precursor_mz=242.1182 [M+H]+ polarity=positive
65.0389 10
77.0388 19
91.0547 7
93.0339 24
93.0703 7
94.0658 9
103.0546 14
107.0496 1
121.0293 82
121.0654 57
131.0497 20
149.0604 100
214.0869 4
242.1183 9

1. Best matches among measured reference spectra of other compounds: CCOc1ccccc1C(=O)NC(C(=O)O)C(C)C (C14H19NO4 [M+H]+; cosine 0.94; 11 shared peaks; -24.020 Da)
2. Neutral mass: 241.1103
3. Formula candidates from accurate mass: C10H18F3NS (-1.2 ppm), C7H17ClFN5O (+1.5 ppm), C12H16FNO3 (-2.1 ppm), C15H15NO2 (+2.7 ppm), C8H12FN7O (+9.1 ppm); 13 CHNOPSFCl formulas within 10 ppm
4. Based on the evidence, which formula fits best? C15H15NO2
5. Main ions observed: 149.0604 C9H9O2+; 131.0497 C9H7O+; 121.0654 C8H9O+; 121.0293 C7H5O2+; 103.0546 C8H7+; 93.0339 C6H5O+; 77.0388 C6H5+; 65.0389 C5H5+
6. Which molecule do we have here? 2-ethoxy-N-phenylbenzamide
7. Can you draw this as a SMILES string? CCOc1ccccc1C(=O)Nc1ccccc1
8. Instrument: Bruker timsTOF Pro 2
9. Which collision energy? 20/40/60 eV combined
10. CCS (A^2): 153.0
